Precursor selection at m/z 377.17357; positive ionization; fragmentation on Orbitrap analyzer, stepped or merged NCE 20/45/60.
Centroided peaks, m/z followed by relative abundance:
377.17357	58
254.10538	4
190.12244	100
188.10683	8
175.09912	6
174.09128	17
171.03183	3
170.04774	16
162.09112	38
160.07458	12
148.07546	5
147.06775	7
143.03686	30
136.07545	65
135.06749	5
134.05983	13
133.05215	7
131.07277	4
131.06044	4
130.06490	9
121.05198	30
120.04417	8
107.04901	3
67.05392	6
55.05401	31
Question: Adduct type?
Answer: [M+H]+
Question: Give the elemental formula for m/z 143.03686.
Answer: C6H8ClN2+
Question: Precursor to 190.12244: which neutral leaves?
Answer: C7H10ClN3O
Question: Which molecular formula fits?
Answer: C19H25ClN4O2
Question: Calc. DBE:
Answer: 9
Question: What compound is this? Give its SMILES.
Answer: O=C(Cn1nc(C)c(Cl)c1C)NC1CCN(c2ccccc2OC)CC1
